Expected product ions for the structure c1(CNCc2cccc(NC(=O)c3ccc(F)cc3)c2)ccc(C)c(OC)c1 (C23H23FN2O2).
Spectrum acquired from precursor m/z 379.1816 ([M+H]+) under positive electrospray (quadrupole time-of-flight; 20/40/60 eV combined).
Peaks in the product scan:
strong (>30%): 135.0813
medium (5-30%): 77.0389 [C6H5+] 103.0549 105.0705 120.0576
weak (<5%): 79.0545 [C6H7+] 91.0549 123.0249 [C7H4FO+] 379.1816 [C23H24FN2O2+]
CCS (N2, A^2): 201.1
